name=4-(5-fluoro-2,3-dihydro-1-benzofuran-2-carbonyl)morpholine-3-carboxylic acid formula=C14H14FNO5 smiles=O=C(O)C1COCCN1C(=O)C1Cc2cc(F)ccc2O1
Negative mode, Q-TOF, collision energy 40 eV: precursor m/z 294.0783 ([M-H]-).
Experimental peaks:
mass/charge: 181.0318, 170.0466, 163.0217, 137.0400, 135.0245, 117.0336, 91.0183
Int.: 15, 8, 3, 100, 22, 2, 3
label: -, -, C9H4FO2-, -, -, C8H5O-, C6H3O-
